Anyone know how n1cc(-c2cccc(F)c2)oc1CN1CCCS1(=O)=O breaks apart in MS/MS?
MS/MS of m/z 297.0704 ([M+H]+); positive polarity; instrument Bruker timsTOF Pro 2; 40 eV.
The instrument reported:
BEGIN PEAKS
101.0387 : 90
121.0452 : 999
123.0245 : 64
176.0514 : 120 C10H7FNO+
END PEAKS
CCS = 165.4
